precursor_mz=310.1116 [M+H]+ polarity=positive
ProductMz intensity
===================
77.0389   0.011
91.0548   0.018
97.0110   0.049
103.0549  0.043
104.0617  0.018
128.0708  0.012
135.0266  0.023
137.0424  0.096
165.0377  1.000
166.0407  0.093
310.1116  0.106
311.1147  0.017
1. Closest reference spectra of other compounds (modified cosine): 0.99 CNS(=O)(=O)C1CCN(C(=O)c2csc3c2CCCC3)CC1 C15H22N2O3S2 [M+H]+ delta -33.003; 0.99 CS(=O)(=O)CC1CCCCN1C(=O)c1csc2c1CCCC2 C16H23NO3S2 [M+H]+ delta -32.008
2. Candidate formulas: C15H17ClFN3O (-0.3 ppm), C15H19NO4S (+2.7 ppm), C7H15F4N5O4 (-5.5 ppm), C8H11F4N9 (-9.8 ppm); 42 CHNOPSFCl formulas within 10 ppm
3. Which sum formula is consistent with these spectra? C15H19NO4S
4. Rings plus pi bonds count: 7
5. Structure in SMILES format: O=C(O)CC1CN(C(=O)c2csc3c2CCCC3)CCO1
6. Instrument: Bruker timsTOF Pro 2
7. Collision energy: 20/40/60 eV combined
8. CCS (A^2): 169.2
